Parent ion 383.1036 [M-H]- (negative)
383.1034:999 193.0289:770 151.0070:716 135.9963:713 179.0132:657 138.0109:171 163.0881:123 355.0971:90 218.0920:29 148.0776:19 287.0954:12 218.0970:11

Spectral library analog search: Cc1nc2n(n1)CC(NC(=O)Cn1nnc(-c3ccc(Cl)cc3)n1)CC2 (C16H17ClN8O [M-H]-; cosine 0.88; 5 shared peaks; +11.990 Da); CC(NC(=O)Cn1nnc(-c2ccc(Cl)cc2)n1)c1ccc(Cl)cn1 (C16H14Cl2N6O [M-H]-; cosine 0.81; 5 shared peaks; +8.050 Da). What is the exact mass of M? 384.1102. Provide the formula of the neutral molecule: C18H17ClN6O2. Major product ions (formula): 193.0289 C8H6ClN4-, 179.0132 C7H4ClN4-, 163.0881 C9H11N2O-. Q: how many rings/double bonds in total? 13. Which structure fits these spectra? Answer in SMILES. CN(C)C(=O)c1ccc(NC(=O)Cn2nnc(-c3cccc(Cl)c3)n2)cc1. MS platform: Bruker timsTOF Pro 2. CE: stepped 20/40/60 eV. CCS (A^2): 204.1.
